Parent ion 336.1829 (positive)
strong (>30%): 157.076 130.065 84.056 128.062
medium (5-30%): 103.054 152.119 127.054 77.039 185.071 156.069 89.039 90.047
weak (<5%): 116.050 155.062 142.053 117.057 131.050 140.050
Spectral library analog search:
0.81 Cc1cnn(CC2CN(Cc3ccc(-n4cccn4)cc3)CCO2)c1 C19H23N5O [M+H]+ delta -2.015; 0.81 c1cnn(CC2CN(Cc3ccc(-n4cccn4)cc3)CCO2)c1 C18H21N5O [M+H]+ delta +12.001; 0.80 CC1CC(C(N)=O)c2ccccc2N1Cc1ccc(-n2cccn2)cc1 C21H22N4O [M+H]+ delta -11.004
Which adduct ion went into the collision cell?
[M+H]+
Formula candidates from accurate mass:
C19H21N5O (+3.0 ppm), C11H22F5N5O (+3.5 ppm), C16H31ClNO2P (-7.4 ppm), C16H27F2NO2S (+7.7 ppm); 25 CHNOPSFCl formulas within 10 ppm
State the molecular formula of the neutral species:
C19H21N5O
Neutral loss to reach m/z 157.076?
C9H13N3O
Which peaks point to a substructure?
77.039 = phenyl
Assigned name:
N-(5-cyclopentyl-1H-pyrazol-3-yl)-2-[4-(1H-pyrazol-1-yl)phenyl]acetamide
Enter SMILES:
O=C(Cc1ccc(-n2cccn2)cc1)Nc1cc(C2CCCC2)[nH]n1
Instrument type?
Bruker timsTOF Pro 2
CE:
60 eV
CCS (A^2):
192.7
